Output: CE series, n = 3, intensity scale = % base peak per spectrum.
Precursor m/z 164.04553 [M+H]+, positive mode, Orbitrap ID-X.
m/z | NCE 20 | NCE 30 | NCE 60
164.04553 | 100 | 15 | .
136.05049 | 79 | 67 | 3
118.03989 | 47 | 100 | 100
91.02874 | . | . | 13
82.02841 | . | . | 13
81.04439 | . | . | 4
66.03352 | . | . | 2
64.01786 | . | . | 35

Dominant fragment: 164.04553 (C7H6N3O2+) at low energy, 118.03989 (C6H4N3+) at high energy.
Label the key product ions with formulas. 136.05049 C6H6N3O+, 118.03989 C6H4N3+
What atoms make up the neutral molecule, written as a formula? C7H5N3O2
Compound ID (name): 7H-PYRROLO[2,3-D]PYRIMIDINE-4-CARBOXYLIC ACID
Please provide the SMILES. O=C(O)c1ncnc2[nH]ccc12
